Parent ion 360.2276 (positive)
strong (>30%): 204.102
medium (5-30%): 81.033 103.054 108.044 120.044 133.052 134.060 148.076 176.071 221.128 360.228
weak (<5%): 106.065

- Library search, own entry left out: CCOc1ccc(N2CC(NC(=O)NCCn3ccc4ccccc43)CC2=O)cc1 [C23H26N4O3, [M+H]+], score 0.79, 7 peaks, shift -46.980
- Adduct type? [M+H]+
- Molecular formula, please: C20H29N3O3
- Major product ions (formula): 204.102 C12H14NO2+; 148.076 C9H10NO+; 108.044 C6H6NO+
- Tentative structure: CCOc1ccc(N2CC(NC(=O)NC3CCCCC3C)CC2=O)cc1
- MS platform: Orbitrap ID-X, MSn scans merged into one pseudo-MS2
- Collision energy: stepped or merged NCE 20/30/40/60
